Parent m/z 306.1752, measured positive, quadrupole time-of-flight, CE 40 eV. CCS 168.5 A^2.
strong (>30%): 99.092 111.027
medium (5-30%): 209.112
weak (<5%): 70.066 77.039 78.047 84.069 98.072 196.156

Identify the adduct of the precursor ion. [M+H]+. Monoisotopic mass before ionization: 305.1674. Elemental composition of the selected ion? C15H24N5S+. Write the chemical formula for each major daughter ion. 209.112 C11H17N2S+; 196.156 C9H18N5+; 111.027 C6H7S+; 99.092 C5H11N2+; 70.066 C4H8N+. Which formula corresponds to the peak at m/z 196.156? C9H18N5+. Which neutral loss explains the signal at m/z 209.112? C4H7N3. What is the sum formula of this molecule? C15H23N5S. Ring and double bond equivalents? 7. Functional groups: tertiary amine, piperazine, thiophene. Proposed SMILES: Cc1nnc(CN2CCN(C(C)c3ccsc3)CC2)n1C.
